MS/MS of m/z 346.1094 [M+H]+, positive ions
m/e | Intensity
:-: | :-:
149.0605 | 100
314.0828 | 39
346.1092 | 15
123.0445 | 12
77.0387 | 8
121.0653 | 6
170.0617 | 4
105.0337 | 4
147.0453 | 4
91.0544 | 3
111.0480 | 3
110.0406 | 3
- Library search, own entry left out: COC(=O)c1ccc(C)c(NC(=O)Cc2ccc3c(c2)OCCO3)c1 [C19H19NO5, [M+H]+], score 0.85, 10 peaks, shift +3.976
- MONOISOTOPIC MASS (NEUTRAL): 345.1013
- Which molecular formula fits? C18H16FNO5
- Fragment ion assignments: 314.0828 C17H13FNO4+, 123.0445 C7H7O2+, 77.0387 C6H5+
- functional_groups: ester, amide, methoxy, benzene ring, aryl fluoride
- 2D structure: COC(=O)c1cc(NC(=O)Cc2ccc3c(c2)OCCO3)ccc1F
- Which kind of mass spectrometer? Bruker timsTOF Pro 2
- Which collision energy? 20/40/60 eV combined
- CCS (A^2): 185.5
